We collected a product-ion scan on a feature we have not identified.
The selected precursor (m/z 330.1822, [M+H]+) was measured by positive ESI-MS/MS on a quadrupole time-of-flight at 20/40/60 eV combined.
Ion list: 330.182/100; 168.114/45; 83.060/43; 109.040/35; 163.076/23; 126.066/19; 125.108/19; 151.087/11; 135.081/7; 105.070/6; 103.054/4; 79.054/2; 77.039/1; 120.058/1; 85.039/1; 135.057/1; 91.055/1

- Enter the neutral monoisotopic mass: 329.1739
- Write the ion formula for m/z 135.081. C9H11O+
- Identify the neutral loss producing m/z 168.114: C10H10O2
- Which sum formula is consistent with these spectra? C18H23N3O3
- What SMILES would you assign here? COc1ccc2c(c1)OCCC2NC(=O)c1c(C)n[nH]c1C(C)C
